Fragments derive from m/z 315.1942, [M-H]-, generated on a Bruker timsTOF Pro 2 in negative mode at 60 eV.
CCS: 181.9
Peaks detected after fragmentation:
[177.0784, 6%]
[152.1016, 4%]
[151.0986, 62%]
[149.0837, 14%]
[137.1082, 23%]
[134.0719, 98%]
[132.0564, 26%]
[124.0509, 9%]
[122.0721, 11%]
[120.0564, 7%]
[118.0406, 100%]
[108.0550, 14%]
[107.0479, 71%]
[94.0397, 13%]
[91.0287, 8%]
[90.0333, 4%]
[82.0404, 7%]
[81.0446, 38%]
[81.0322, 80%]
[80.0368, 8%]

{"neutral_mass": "316.2012", "precursor_ion": "C16H23N6O-", "fragments": "151.0986 C7H11N4-; 134.0719 C7H8N3-; 118.0406 C6H4N3-", "formula": "C16H24N6O", "rdbe": "8", "groups": "amide; piperidine; pyrazole", "smiles": "Cc1nn(C(C)(C)C)cc1C(=O)N1CCCCC1c1nc[nH]n1"}
